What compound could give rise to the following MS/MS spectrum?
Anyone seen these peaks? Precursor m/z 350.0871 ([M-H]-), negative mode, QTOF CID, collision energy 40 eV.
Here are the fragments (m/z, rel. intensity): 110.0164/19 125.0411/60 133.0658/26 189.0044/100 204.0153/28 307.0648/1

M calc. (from [M-H]-): 350.0871 + 1.0073 = 351.0944 Da
formula_candidates=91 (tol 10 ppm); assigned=C17H18FNO4S; error=+0.9 ppm; rdbe=9
Can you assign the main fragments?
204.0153 C7H7FNO3S-, loss of C10H10O
189.0044 C7H6FO3S-, loss of C10H11NO
133.0658 C9H9O-, loss of C8H8FNO3S
125.0411 C7H6FO-, loss of C10H11NO3S
Substructures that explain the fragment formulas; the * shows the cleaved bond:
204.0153 *NS(=O)(=O)c1ccc(F)c(OC)c1
189.0044 *S(=O)(=O)c1ccc(F)c(OC)c1
133.0658 *C1CCOc2ccccc21
125.0411 *c1ccc(F)c(OC)c1
Everything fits O(C)c1cc(S(=O)(=O)NCC2CCOc3ccccc32)ccc1F, a C17H18FNO4S molecule.
